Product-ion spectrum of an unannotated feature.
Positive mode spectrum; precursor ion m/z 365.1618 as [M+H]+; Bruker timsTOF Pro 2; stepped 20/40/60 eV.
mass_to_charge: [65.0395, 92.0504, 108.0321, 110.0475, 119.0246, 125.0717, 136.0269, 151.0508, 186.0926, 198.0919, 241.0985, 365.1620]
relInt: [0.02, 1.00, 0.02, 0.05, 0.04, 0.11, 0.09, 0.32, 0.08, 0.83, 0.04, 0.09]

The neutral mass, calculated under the [M+H]+ assumption, is 365.1618 - 1.0073 = 364.1545 Da.
Entry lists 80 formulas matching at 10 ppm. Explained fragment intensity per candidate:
C17H21FN4O4 -0.4 ppm, 100%
C13H20N10OS +0.8 ppm, 100%
C18H25N2O4P -1.8 ppm, 100%
C20H20N4O3 +2.7 ppm, 100%
Candidate C20H20N4O3 preferred (+2.7 ppm, RDBE 13); candidates such as C17H21FN4O4 achieve the same coverage only with more heteroatom kinds.
Sub-formulas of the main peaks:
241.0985 C14H13N2O2+, loss of C6H8N2O
198.0919 C13H12NO+, loss of C7H9N3O2
186.0926 C12H12NO+, loss of C8H9N3O2
151.0508 C7H7N2O2+, loss of C13H14N2O
136.0269 C6H4N2O2+, loss of C14H17N2O
125.0717 C6H9N2O+, loss of C14H12N2O2
119.0246 C6H3N2O+, loss of C14H18N2O2
110.0475 C5H6N2O+, loss of C15H15N2O2
92.0504 C6H6N+, loss of C14H15N3O3
Pieces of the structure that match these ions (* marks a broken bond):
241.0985 *C(=O)NCc1ccc(OCc2cccnc2)cc1
198.0919 *Cc1ccc(OCc2cccnc2)cc1
186.0926 *c1ccc(OCc2cccnc2)cc1
151.0508 *C(=O)Nc1ccc(OC)nc1
In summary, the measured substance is COc1ccc(NC(=O)NCc2ccc(OCc3cccnc3)cc2)cn1, of composition C20H20N4O3.
